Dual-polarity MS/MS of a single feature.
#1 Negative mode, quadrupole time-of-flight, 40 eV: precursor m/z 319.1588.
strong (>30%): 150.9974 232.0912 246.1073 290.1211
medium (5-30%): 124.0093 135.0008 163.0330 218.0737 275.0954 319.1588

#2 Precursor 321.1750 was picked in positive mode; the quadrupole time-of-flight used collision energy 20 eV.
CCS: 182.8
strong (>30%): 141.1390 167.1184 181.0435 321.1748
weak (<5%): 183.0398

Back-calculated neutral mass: 320.1661 from 319.1588 as [M-H]-, 320.1677 from 321.1750 as [M+H]+.
Formula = C16H24N4OS
Fragments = from the [M-H]- precursor, 290.1211 C14H18N4OS-; 246.1073 C13H16N3S-; 232.0912 C12H14N3S-; 163.0330 C8H7N2S-; 150.9974 C6H3N2OS-
Smiles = CCSc1ccc(NC(=O)N2CCC3CCC(C2)N3C)cn1
